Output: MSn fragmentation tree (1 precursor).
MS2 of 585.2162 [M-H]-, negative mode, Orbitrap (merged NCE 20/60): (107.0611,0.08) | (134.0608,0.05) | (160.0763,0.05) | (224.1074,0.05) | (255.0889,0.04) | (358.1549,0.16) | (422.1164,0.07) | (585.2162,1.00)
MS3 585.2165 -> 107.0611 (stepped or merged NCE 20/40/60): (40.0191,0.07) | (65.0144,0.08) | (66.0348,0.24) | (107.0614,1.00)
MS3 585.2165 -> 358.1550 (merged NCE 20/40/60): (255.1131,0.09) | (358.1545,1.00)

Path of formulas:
C32H33N4O5S- -(C26H26N2O5S)-> C6H7N2-
{"formula": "C32H34N4O5S", "name": "Orexin 2 Receptor Agonist", "smiles": "COc1ccc(-c2cccc(C(=O)N(C)C)c2)cc1S(=O)(=O)Nc1cccc(NCCNC(=O)c2cccc(C)c2)c1"}
